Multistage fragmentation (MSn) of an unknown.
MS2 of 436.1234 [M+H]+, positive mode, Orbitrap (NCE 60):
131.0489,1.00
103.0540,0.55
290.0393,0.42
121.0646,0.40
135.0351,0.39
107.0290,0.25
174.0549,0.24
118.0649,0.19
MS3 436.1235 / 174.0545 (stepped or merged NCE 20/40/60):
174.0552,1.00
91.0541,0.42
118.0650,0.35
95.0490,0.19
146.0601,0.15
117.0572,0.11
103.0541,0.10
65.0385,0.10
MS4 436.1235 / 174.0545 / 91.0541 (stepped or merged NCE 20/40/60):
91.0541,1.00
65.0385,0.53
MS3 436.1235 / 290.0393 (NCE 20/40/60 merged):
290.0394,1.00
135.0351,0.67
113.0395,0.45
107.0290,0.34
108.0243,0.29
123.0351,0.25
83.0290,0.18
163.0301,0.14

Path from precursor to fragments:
C22H19FN5O2S+, minus C12H11FN4S gives C10H8NO2+, minus C3HNO2 gives C7H7+
{"formula": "C22H18FN5O2S", "smiles": "NC(=O)c1cccc(CCNC(=O)c2nc(-c3cccs3)n(-c3cccc(F)c3)n2)c1"}
